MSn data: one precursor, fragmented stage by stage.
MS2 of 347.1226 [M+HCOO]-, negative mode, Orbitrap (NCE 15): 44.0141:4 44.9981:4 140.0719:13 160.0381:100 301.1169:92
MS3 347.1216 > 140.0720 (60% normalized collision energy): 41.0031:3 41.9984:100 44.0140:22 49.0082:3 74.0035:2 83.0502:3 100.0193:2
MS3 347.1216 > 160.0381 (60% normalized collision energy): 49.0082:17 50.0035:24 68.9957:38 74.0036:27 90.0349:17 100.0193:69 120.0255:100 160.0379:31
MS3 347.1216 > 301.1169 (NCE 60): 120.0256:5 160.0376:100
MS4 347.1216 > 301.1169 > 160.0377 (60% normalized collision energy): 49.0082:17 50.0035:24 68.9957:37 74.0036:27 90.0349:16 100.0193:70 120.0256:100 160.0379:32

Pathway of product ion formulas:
C15H18F3N2O4- -(C8H8F3NO2)-> C7H10NO2-
C15H18F3N2O4- -(C8H13NO4)-> C7H5F3N-
C15H18F3N2O4- -(CH2O2)-> C14H16F3N2O2- -(C7H11NO2)-> C7H5F3N-
Which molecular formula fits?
C14H17F3N2O2
Structure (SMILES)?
O=C(NCCC(O)C1CC1)Nc1cccc(C(F)(F)F)c1
